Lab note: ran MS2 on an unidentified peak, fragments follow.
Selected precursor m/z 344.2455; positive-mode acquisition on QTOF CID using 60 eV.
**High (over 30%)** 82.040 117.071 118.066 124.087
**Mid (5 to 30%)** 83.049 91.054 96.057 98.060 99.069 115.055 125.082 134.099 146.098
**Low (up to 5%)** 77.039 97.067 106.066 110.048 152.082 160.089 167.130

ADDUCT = [M+H]+
FORMULA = C19H29N5O
NAME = methyl({[(2S,3S)-4-methyl-3-phenylmorpholin-2-yl]methyl}){[1-(propan-2-yl)-1H-1,2,4-triazol-5-yl]methyl}amine
SMILES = CC(C)n1ncnc1CN(C)CC1OCCN(C)C1c1ccccc1
